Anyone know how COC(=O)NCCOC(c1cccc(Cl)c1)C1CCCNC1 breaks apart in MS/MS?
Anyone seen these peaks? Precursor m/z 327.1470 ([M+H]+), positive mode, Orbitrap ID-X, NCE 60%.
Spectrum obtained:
125.015 (8, C7H6Cl+), 83.072 (7, C5H9N+), 82.065 (3, C5H8N+), 44.049 (100, C2H6N+)
